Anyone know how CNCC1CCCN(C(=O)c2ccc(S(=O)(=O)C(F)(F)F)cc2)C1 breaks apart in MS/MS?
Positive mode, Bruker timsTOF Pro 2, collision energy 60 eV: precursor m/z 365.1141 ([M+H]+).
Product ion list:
# Mass,int
76.0310,0.09
104.0262,1.00
119.0734,0.03
167.9885,0.02
173.1206,0.02
201.1162,0.02
236.9837,0.20
CCS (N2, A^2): 184.6
